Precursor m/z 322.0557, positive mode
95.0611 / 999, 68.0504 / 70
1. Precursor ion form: [M+H]+
2. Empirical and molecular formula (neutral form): C14H16BrN3O
3. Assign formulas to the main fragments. 95.0611 C5H7N2+, 68.0504 C4H6N+
4. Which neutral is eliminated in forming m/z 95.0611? C9H10BrNO
5. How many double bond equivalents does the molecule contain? 8
6. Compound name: 7-bromo-4-[(4-methyl-1H-pyrazol-3-yl)methyl]-2,3,4,5-tetrahydro-1,4-benzoxazepine
7. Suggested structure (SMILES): N1(Cc2n[nH]cc2C)CCOc2ccc(Br)cc2C1
8. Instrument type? Bruker timsTOF Pro 2
9. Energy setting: 60 eV
10. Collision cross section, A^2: 165.6
